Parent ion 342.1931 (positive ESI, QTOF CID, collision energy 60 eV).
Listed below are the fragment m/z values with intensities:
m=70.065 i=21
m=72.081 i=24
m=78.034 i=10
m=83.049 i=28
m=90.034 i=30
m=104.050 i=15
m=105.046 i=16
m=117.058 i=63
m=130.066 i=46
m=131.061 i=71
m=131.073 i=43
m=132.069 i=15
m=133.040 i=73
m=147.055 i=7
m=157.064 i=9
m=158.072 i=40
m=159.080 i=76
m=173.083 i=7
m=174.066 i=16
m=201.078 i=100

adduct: [M+H]+
formula: C18H23N5O2
rdbe: 10
smiles: O=C(NCc1ccnc(-n2cccn2)c1)N(CC1CCOC1)C1CC1
name: 3-cyclopropyl-3-[(oxolan-3-yl)methyl]-1-{[2-(1H-pyrazol-1-yl)pyridin-4-yl]methyl}urea
